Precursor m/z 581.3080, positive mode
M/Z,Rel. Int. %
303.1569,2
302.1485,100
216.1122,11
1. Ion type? [2M+Na]+
2. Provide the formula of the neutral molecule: C14H21N3O3
3. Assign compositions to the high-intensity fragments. 302.1485 C14H21N3NaO3+, 216.1122 C12H14N3O+
4. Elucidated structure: Cc1cnn(CC2CN(C3CC(C)OC3=O)CCO2)c1
5. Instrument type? Bruker timsTOF Pro 2
6. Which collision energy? 40 eV
7. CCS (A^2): 231.5
